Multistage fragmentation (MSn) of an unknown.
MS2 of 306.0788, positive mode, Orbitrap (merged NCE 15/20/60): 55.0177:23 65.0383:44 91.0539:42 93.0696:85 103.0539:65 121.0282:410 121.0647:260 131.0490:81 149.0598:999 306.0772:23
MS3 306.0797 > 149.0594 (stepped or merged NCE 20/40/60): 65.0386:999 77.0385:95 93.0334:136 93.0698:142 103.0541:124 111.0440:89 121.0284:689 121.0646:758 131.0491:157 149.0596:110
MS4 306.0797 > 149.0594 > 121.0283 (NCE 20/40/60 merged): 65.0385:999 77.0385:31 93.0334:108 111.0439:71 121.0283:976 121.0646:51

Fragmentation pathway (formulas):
C15H16NO4S+ -(C6H7NO2S)-> C9H9O2+ -(C2H4)-> C7H5O2+
Adduct	[M+H]+
Formula	C15H15NO4S
Smiles	CCOc1ccccc1C(=O)Nc1ccsc1C(=O)OC
Name	methyl 3-[(2-ethoxybenzoyl)amino]-2-thiophenecarboxylate
